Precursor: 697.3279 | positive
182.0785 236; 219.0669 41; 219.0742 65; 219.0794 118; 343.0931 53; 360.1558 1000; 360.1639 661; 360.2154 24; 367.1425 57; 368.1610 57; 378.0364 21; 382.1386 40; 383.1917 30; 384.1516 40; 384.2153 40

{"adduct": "[2M+Na]+", "formula": "C18H24FNO4", "groups": "carboxylic acid; amide; benzene ring; aryl fluoride", "name": "2-[4-(2-fluorophenyl)-2-methyl-N-(oxan-4-yl)butanamido]acetic acid", "smiles": "Fc1ccccc1CCC(C)C(=O)N(CC(=O)O)C1CCOCC1", "instrument": "Bruker timsTOF Pro 2", "collision_energy": "40 eV", "ccs": "260.8"}
